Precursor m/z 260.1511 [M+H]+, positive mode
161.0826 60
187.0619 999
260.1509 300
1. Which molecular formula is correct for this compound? C13H17N5O
2. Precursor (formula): C13H18N5O+
3. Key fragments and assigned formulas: 187.0619 C9H7N4O+; 161.0826 C8H9N4+
4. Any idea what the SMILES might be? CC(C)CNC(=O)Nc1ccc(-n2cccn2)nc1
5. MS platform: Bruker timsTOF Pro 2
6. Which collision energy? 20 eV
7. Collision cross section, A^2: 164.7
